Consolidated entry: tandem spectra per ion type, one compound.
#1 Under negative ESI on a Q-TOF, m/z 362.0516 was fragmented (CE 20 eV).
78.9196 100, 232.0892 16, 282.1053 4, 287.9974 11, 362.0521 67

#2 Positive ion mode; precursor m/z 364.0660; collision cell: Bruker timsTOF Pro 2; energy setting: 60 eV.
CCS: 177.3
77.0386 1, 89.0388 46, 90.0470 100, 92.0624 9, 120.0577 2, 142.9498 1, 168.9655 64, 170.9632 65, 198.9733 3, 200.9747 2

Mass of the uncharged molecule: 363.0589 from 362.0516 as [M-H]-, 363.0587 from 364.0660 as [M+H]+.
1. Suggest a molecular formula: C16H18BrN3O2
2. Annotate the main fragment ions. from the [M-H]- precursor, 232.0892 C15H10N3-, 78.9196 Br-
3. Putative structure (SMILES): COc1ccc(Br)cc1CN(C)C(=O)c1cc(C2CC2)[nH]n1
